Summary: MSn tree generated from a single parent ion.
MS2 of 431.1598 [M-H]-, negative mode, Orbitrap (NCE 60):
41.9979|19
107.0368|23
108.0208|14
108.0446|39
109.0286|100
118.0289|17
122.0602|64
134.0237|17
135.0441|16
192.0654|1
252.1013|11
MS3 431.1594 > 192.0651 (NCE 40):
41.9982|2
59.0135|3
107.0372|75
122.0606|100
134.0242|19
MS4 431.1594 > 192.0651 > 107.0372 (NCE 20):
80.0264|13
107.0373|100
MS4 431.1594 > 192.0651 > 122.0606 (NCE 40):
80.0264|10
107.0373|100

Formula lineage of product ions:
C25H23N2O5- -(C15H13NO2)-> C10H10NO3- -(C4H5O2)-> C6H5NO-
C25H23N2O5- -(C15H13NO2)-> C10H10NO3- -(C3H2O2)-> C7H8NO-
Question: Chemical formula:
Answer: C25H24N2O5
Question: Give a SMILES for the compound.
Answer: c1cccc(CC(NC(=O)C2COc3ccccc3O2)C(=O)Nc2cccc(OC)c2)c1
Question: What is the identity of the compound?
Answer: EiM08-08788
